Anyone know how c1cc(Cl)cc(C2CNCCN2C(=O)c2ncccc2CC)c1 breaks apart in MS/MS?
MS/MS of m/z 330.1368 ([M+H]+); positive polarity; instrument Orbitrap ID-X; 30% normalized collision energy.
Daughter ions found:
strong (>30%): 177.102 [C10H13N2O+]
medium (5-30%): 106.065 [C7H8N+] 133.076 [C8H9N2+] 152.071 180.058 [C10H11ClN+] 312.127 [C18H19ClN3+]
weak (<5%): 124.076 330.137 [C18H21ClN3O+]
